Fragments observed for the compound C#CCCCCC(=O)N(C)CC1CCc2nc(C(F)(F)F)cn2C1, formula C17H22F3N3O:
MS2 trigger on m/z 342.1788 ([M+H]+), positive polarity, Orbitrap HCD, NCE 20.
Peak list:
m/e	Rel. Int. %
127.0750	3
203.0788	3
234.1212	5
302.1664	11
322.1725	6
342.1786	100
